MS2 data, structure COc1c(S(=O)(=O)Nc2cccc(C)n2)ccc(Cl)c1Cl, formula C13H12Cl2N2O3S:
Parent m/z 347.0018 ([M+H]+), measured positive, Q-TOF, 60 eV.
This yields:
above 30% of base peak at m/z 80.0495 [C5H6N+] 81.0574 108.0685 [C6H8N2+].
5-30% at m/z 110.9998 [C6H4Cl+] 91.0421 [C6H5N+] 112.9796.
below 5% at m/z 75.0230 [C6H3+] 140.9739.
